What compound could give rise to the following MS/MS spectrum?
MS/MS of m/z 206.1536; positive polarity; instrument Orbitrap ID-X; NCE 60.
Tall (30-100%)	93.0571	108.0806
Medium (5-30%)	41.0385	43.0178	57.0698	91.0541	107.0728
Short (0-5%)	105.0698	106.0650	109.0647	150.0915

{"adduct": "[M+H]+", "formula": "C13H19NO", "groups": "amide; benzene ring", "smiles": "CCCCc1ccc(NC(C)=O)c(C)c1"}
